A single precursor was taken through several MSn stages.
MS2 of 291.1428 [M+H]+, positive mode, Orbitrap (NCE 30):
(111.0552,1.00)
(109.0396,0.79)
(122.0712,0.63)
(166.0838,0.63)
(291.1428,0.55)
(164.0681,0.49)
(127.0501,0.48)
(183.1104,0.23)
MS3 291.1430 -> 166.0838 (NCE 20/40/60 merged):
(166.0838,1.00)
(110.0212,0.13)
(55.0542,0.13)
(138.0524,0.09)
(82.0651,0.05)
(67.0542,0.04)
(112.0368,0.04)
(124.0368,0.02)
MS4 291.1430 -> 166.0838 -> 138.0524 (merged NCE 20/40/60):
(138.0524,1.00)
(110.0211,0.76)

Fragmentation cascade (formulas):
C12H18F3N4O+ -(C5H7N3O)-> C7H11F3N+ -(C2H4)-> C5H7F3N+
Q: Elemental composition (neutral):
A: C12H17F3N4O
Q: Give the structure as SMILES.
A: Cc1cc(C(=O)NCC2CCN(CC(F)(F)F)C2)n[nH]1
